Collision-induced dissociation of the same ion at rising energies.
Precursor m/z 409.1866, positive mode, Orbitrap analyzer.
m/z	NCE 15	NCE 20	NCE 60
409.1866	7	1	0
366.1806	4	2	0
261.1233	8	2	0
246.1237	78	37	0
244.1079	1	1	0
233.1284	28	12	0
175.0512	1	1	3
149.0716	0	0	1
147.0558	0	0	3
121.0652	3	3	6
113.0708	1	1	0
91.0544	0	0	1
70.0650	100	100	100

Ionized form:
[M+H]+
Major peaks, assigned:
246.1237 C13H16N3O2+; 233.1284 C13H17N2O2+; 70.0650 C4H8N+
What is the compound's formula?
C22H24N4O4
Any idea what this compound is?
2-[3-(4-METHOXYPHENYL)-1,2,4-OXADIAZOL-5-YL]-N-[(3-METHOXYPHENYL)METHYL]PYRROLIDINE-1-CARBOXAMIDE
In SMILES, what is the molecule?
COc1ccc(-c2noc(C3CCCN3C(=O)NCc3cccc(OC)c3)n2)cc1
